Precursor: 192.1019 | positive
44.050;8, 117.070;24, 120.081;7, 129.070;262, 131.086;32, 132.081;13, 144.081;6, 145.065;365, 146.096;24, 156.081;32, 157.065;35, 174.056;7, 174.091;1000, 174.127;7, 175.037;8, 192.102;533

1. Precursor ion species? [M+H]+
2. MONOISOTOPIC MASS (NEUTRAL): 191.0946
3. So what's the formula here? C11H13NO2
4. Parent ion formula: C11H14NO2+
5. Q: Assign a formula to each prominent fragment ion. 174.091 C11H12NO+; 157.065 C11H9O+; 156.081 C11H10N+; 145.065 C10H9O+; 131.086 C10H11+; 129.070 C10H9+
6. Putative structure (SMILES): c1ccccc1C1CNCC1C(=O)O
7. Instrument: Orbitrap ID-X
8. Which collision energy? NCE 20%
